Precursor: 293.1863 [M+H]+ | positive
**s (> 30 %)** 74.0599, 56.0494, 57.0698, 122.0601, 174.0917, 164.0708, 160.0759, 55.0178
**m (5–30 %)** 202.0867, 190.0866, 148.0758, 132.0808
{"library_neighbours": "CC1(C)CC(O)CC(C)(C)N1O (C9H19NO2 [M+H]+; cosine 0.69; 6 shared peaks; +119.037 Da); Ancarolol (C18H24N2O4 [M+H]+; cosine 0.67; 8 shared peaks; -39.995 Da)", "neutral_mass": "292.1787", "candidate_formulas": "C16H24N2O3 (+1.1 ppm), C9H24N8OS (-1.2 ppm), C13H25FN2O4 (-2.8 ppm); 7 CHNOPSFCl formulas within 5 ppm", "formula": "C16H24N2O3", "fragments": "74.0599 C3H8NO+, 57.0698 C4H9+, 56.0494 C3H6N+", "diagnostic_ions": "57.0698 = butyl cation", "rdbe": "6", "smiles": "CC(C)(C)NCC(O)COc1cccc2c1CCC(=O)N2", "name": "Carteolol", "instrument": "Orbitrap ID-X", "collision_energy": "NCE 60"}
